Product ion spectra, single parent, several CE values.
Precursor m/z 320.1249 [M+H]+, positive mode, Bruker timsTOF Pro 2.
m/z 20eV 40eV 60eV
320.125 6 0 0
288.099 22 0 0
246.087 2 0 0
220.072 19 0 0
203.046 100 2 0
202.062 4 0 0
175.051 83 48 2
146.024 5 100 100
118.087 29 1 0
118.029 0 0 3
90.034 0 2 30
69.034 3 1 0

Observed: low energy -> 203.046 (C10H7N2O3+) base peak; high energy -> 146.024 (C8H4NO2+) base peak.
FRAGMENTS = 288.099 C14H14N3O4+; 220.072 C10H10N3O3+; 203.046 C10H7N2O3+; 175.051 C9H7N2O2+; 146.024 C8H4NO2+; 118.087 C5H12NO2+; 90.034 C6H4N+
FORMULA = C15H17N3O5
SMILES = COC(=O)CC(C)NC(=O)Cn1c(=O)[nH]c2ccccc2c1=O
